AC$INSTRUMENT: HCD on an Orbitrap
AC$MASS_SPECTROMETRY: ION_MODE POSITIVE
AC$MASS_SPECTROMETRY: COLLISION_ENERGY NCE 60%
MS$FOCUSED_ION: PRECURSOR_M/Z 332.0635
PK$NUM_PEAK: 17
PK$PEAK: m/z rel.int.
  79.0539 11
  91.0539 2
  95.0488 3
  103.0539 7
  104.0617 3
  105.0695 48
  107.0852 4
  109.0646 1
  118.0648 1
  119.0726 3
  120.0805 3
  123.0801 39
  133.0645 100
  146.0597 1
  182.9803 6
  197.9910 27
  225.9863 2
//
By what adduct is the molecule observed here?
[M+H]+
Which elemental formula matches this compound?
C17H18BrNO
2D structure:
Cc1cc(C)cc(C(=O)Nc2c(C)cc(Br)cc2C)c1
